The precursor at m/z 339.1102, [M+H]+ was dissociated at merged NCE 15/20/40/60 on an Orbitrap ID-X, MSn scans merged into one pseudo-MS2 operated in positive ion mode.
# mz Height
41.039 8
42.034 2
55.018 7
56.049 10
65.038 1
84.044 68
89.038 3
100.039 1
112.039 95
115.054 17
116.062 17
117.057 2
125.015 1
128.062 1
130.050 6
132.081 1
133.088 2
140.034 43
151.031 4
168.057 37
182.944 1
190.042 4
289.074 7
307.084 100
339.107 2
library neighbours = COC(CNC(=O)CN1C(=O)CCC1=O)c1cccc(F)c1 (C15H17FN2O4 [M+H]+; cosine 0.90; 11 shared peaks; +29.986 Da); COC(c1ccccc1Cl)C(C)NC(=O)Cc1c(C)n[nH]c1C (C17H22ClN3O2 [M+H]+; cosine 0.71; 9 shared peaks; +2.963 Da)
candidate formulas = C16H19ClN2O4 (-1.2 ppm), C11H20Cl2N6O2 (+1.3 ppm), C15H19FN4S2 (-1.8 ppm), C9H16ClFN8O3 (+3.3 ppm), C7H18ClF3N8S (+4.0 ppm); 41 CHNOPSFCl formulas within 5 ppm
formula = C16H19ClN2O4
fragments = 307.084 C15H16ClN2O3+; 112.039 C5H6NO2+; 84.044 C4H6NO+
smiles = COC(C)(CNC(=O)CN1C(=O)CCC1=O)c1cccc(Cl)c1
